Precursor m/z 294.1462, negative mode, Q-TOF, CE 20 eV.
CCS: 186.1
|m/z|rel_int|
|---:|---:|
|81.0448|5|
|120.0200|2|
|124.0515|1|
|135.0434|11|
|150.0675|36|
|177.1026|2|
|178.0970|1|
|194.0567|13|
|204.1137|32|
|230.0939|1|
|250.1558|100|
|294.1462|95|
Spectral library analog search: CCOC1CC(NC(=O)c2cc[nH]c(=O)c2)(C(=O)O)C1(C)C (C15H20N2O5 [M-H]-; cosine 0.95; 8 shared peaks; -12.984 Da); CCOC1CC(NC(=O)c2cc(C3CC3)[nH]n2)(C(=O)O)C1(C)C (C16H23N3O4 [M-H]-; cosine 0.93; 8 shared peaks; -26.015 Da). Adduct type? [M-H]-. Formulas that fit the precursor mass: C14H21N3O4 (+0.9 ppm), C11H22FN3O5 (-3.0 ppm), C15H17N7 (-3.6 ppm), C9H22ClN7O2 (+3.8 ppm); 19 CHNOPSFCl formulas within 10 ppm. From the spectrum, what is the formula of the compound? C14H21N3O4. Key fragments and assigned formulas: 250.1558 C13H20N3O2-, 204.1137 C11H14N3O-, 194.0567 C8H8N3O3-, 150.0675 C7H8N3O-, 135.0434 C8H7O2-, 81.0448 C4H5N2-. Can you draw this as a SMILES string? CCOC1CC(NC(=O)c2cc(C)[nH]n2)(C(=O)O)C1(C)C.
